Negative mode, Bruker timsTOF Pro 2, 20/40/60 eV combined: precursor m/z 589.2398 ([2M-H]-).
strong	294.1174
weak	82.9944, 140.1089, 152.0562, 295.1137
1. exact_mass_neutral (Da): 295.1242
2. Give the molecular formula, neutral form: C15H21NO3S
3. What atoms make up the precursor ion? C30H41N2O6S2-
4. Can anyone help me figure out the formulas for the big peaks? 294.1174 C15H20NO3S-; 82.9944 C4H3S-
5. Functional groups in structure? carboxylic acid; amide; pyrrolidine; thiophene
6. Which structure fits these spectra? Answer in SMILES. O=C(O)CC(C)(C)CC(=O)N1CCCC1c1cccs1
